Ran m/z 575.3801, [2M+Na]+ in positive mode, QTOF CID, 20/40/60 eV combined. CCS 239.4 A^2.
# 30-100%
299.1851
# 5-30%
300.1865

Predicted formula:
C15H24N4O
Can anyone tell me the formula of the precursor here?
C30H48N8NaO2+
Fragment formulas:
299.1851 C15H24N4NaO+
Rings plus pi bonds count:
6
